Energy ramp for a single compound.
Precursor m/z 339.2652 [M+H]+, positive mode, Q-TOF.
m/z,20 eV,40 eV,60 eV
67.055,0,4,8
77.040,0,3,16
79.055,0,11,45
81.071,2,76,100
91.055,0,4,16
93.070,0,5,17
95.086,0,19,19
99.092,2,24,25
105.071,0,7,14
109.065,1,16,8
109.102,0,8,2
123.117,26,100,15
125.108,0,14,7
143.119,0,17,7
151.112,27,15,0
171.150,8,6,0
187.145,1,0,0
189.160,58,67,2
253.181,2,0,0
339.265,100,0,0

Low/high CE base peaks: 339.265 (C19H35N2O3+) / 81.071 (C6H9+).
FORMULA	C19H34N2O3
SMILES	CCOCC(O)CN1CCN(C(=O)C2C(C=C(C)C)C2(C)C)CC1
